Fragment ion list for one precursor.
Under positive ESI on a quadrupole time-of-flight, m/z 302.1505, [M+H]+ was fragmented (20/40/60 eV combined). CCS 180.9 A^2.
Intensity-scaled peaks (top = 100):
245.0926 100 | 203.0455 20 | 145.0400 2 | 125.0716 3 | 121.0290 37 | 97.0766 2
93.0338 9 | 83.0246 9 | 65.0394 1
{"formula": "C16H19N3O3", "name": "N-cyclopropyl-4-{[3-(propan-2-yl)-1,2,4-oxadiazol-5-yl]methoxy}benzamide", "smiles": "CC(C)c1noc(COc2ccc(C(=O)NC3CC3)cc2)n1"}
